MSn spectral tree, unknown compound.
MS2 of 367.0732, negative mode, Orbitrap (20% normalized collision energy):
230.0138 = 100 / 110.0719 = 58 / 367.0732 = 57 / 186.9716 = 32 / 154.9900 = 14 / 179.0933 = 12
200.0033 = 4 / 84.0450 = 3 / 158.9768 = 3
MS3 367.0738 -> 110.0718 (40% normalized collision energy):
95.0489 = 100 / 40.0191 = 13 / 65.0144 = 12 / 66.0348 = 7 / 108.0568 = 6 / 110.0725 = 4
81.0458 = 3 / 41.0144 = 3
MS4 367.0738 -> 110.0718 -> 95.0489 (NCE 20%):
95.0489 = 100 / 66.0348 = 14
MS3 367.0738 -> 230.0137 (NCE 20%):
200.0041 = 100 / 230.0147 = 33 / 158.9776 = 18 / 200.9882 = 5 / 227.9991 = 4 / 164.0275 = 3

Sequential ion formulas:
C16H17Cl2N4O2- -(C11H9Cl2NO2)-> C5H8N3- -(CH3)-> C4H5N3-
C16H17Cl2N4O2- -(C6H7N3O)-> C10H10Cl2NO-
How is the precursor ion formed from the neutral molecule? [M-H]-. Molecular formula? C16H18Cl2N4O2. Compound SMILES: Cc1cc(NC(=O)N2CCOC(c3ccc(Cl)c(Cl)c3)C2)n(C)n1.
